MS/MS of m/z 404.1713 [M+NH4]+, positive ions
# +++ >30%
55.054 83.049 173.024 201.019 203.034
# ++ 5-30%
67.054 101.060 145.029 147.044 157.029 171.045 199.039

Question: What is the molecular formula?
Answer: C21H22O7
Question: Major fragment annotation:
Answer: 203.034 C11H7O4+, 201.019 C11H5O4+, 173.024 C10H5O3+, 83.049 C5H7O+, 55.054 C4H7+
Question: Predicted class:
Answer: Phenylpropanoids and polyketides > Coumarins and derivatives > Furanocoumarins
Question: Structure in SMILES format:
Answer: c1c2ccoc2c(OCC(O)C(C)(C)OC(=O)C(C)=CC)c2oc(=O)ccc12
Question: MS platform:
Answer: Orbitrap ID-X
Question: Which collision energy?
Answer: NCE 60%
